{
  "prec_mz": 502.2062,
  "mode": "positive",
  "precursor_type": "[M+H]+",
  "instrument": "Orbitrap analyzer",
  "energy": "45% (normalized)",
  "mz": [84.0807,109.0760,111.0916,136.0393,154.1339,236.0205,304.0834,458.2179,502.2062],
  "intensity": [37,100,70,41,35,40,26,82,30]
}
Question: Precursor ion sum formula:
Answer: C25H27F3N5O3+
Question: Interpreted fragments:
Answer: 458.2179 C24H27F3N5O+
Question: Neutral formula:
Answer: C25H26F3N5O3
Question: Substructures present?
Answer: carboxylic acid; amide; aniline nitrogen; benzene ring; pyrimidine; trifluoromethyl
Question: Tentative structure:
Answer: C(=O)(O)Cc1c(N(C)C)nc(Cc2ccc(NC(=O)c3ccc(C(F)(F)F)cc3)cc2)nc1N(C)C
